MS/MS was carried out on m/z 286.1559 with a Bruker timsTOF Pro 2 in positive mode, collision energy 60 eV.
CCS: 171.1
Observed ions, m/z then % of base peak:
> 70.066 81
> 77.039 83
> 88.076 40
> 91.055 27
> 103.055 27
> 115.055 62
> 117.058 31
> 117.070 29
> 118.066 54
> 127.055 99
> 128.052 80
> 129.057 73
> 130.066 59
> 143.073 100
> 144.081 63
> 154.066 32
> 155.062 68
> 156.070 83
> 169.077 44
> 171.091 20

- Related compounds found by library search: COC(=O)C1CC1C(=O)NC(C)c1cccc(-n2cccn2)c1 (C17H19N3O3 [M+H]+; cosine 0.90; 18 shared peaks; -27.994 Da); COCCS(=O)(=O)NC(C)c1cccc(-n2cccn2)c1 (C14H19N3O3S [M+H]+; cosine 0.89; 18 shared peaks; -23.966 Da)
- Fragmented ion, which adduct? [M+H]+
- Exact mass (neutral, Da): 285.1477
- Candidate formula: C16H19N3O2
- SMILES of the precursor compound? CCC(C(=O)O)N1CCc2c(cnn2-c2ccccc2)C1
